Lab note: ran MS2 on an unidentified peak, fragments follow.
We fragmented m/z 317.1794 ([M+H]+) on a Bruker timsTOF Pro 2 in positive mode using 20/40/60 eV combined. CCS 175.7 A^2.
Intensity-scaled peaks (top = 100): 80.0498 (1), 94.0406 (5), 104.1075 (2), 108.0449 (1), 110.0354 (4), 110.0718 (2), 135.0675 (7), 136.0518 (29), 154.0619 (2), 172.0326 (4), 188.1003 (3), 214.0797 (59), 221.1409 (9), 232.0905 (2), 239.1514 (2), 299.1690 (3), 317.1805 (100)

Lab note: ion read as [M+H]+, so M = 317.1794 - 1.0073 = 316.1721 Da.
Tolerance 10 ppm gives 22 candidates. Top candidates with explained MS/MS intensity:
C15H26FN2O2P +1.7 ppm, 97%
C14H22F2N4O2 +3.3 ppm, 100%
C17H21FN4O +6.9 ppm, 97%
C14H22F2N4O2 explains m/z 239.1514 as C11H19N4O2+, a fragment for which C17H21FN4O has no subformula.
Going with C14H22F2N4O2 here - most fragments fit it, +3.3 ppm off, RDBE 5.
Product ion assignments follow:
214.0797 C9H10F2N3O+, loss of C5H13NO
172.0326 C6H4F2N3O+, loss of C8H19NO
110.0354 C4H4N3O+, loss of C10H19F2NO
Best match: n1cc(C(=O)NC(CO)C(C)C)c2n1C(C(F)F)CC(C)N2 [C14H22F2N4O2]
